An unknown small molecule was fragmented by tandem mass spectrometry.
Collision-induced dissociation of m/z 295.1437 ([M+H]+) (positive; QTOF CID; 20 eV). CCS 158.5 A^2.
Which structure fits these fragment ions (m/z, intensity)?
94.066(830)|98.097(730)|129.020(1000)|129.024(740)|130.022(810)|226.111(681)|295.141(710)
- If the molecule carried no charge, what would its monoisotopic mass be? 294.1360
- Which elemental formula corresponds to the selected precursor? C13H20ClN6+
- Which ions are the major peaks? 226.111 C11H17ClN3+, 98.097 C6H12N+, 94.066 C6H8N+
- Formula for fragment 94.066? C6H8N+
- Going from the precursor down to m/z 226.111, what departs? C2H3N3
- Chemical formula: C13H19ClN6
- How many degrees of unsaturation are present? 7
- Identify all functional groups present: tertiary amine, piperidine, pyrazole, aryl chloride
- Give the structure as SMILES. Cn1ncc(Cl)c1CN1CCC(Cn2ccnn2)CC1
